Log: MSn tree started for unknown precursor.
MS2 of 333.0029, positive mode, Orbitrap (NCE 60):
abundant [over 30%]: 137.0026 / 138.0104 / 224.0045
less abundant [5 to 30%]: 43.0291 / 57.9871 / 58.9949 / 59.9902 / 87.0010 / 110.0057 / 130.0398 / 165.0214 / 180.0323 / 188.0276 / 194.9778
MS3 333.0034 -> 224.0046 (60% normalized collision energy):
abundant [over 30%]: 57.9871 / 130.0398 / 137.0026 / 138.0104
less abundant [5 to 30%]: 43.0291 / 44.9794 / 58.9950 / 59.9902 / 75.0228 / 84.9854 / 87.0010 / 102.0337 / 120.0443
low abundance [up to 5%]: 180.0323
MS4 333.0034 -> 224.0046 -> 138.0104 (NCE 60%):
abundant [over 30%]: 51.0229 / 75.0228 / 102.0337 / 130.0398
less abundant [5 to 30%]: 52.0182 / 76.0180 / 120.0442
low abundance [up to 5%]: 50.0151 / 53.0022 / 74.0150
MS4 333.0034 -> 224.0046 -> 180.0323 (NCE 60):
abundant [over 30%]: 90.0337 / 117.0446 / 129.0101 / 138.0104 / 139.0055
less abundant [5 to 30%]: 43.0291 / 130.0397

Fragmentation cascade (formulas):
C14H10ClN4S2+ -(C5H3NS)-> C9H7ClN3S+ -(CS)-> C8H7ClN3+
Adduct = [M+H]+
Formula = C14H9ClN4S2
Smiles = Clc1ccccc1-c1nnc2n1N=C(c1cccs1)CS2
